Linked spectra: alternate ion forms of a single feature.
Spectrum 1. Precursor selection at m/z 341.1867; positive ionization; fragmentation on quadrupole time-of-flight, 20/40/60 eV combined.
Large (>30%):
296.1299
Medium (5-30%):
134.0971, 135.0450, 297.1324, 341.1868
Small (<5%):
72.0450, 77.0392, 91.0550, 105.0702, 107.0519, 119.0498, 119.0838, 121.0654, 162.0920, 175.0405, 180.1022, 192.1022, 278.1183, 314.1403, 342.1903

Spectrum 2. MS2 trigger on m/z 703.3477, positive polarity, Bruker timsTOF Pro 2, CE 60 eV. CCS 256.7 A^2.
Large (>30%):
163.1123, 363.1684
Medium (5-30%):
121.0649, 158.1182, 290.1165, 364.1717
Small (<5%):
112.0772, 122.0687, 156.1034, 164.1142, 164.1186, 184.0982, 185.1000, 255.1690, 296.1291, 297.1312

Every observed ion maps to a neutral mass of 340.1794 from 341.1867 as [M+H]+, 340.1792 from 703.3477 as [2M+Na]+.
Give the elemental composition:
C20H24N2O3
Peak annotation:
from the [2M+Na]+ precursor, 363.1684 C20H24N2NaO3+, 121.0649 C8H9O+
Suggested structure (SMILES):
Cc1ccc(NC(=O)COc2cc(C(=O)N(C)C)ccc2C)cc1C
Name:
3-{[(3,4-dimethylphenyl)carbamoyl]methoxy}-N,N,4-trimethylbenzamide
